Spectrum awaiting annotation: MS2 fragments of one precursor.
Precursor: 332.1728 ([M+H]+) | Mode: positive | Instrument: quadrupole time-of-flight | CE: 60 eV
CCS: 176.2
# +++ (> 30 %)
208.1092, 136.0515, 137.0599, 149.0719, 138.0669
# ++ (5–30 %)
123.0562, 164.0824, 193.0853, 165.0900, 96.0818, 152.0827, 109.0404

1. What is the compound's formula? C16H21N5O3
2. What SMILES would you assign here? COc1cc(N2CCCC(O)(Cc3nc(C4CC4)no3)C2)ncn1
